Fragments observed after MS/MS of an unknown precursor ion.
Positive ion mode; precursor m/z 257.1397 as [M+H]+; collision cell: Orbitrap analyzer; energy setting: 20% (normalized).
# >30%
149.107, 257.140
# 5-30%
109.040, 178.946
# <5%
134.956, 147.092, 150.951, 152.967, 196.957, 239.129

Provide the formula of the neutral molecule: C14H16N4O. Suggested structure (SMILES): Cc1[nH]ncc1C(=O)N1CCCC1c1cccnc1.
